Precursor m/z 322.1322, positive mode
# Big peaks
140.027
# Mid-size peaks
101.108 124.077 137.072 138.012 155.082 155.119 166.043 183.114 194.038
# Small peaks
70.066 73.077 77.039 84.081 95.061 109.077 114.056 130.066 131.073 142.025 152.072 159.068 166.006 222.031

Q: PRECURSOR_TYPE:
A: [M+H]+
Q: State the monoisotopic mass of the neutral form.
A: 321.1244
Q: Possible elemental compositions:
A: C16H20ClN3O2 (+1.6 ppm), C15H25Cl2NO2 (-4.1 ppm), C22H15N3 (-5.2 ppm), C19H16FN3O (-8.8 ppm), C11H18ClF2N7 (-9.7 ppm); 45 CHNOPSFCl formulas within 10 ppm
Q: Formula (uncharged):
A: C16H20ClN3O2
Q: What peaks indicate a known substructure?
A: 70.066 = pyrrolinium (proline/pyrrolidine immonium)
Q: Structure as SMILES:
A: CN(C(=O)C1CC(=O)N(c2ccccc2Cl)C1)C1CCNC1
Q: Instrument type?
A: Bruker timsTOF Pro 2
Q: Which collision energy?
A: 40 eV
Q: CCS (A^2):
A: 179.0
